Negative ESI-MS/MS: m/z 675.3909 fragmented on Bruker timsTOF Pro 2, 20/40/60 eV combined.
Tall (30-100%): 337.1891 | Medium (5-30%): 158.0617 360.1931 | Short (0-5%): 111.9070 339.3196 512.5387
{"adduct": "[2M-H]-", "formula": "C21H26N2O2", "fragments": "158.0617 C10H8NO-", "smiles": "O=C(Cc1cc2ccccc2c(=O)[nH]1)NC1CCCCC12CCCC2"}
